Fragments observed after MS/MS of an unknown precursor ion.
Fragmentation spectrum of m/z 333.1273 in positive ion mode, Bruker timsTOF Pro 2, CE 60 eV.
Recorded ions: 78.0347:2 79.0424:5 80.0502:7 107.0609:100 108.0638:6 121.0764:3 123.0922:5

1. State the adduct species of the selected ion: [M+H]+
2. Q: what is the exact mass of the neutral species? 332.1195
3. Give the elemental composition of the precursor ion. C17H21N2O3S+
4. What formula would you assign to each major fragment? 123.0922 C7H11N2+, 107.0609 C6H7N2+, 80.0502 C5H6N+, 79.0424 C5H5N+
5. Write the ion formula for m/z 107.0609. C6H7N2+
6. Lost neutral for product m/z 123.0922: C10H10O3S
7. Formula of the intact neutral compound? C17H20N2O3S
8. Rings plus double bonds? 9
9. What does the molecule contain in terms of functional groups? aniline nitrogen, sulfonamide, benzene ring, pyridine
10. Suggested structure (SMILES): CCN(c1cccnc1)S(=O)(=O)c1cccc2c1OC(C)(C)C2
